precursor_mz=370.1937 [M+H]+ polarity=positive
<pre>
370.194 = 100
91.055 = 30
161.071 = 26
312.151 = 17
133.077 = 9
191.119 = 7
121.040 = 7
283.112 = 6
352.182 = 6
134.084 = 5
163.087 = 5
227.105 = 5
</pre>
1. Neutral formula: C21H24FN3O2
2. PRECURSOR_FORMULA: C21H25FN3O2+
3. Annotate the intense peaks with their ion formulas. 312.151 C18H19FN3O+, 161.071 C9H9N2O+, 121.040 C6H5N2O+
4. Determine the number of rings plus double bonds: 11
5. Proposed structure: CC1CN(c2ccc(C(=O)NC3(c4cccc(F)c4)CC3)cn2)CC(C)O1
6. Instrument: Bruker timsTOF Pro 2
7. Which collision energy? 20/40/60 eV combined
8. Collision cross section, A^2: 201.3
